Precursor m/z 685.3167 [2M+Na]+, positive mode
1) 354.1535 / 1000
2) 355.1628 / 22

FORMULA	C16H21N5O3
PRECURSOR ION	C32H42N10NaO6+
INSTRUMENT	Bruker timsTOF Pro 2
COLLISION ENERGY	20/40/60 eV combined
CCS	247.2
